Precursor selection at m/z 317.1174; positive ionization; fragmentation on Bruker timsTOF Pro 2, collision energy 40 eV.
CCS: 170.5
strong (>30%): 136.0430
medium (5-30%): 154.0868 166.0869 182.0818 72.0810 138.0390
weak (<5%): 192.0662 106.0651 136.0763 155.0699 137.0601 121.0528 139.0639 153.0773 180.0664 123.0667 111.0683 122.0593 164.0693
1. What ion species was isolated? [M+H]+
2. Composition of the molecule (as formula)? C13H20N2O5S
3. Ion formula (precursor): C13H21N2O5S+
4. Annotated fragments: 192.0662 C10H10NO3+, 182.0818 C9H12NO3+, 166.0869 C9H12NO2+, 154.0868 C8H12NO2+, 136.0430 C4H10NO2S+
5. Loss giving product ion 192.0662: C3H11NO2S
6. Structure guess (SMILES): CCS(=O)(=O)N(C)CC(=O)Nc1cc(OC)cc(OC)c1
